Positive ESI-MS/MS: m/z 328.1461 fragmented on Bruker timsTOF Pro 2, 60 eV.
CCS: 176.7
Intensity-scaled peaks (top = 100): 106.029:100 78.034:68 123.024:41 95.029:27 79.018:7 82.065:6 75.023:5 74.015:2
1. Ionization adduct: [M+H]+
2. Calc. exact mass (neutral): 327.1383
3. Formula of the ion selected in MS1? C18H19FN3O2+
4. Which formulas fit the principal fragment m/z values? 123.024 C7H4FO+, 106.029 C6H4NO+, 78.034 C5H4N+
5. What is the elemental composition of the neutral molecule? C18H18FN3O2
6. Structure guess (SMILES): N#Cc1ccc(CN2CCC(NC(=O)c3ccccc3F)CC2)o1
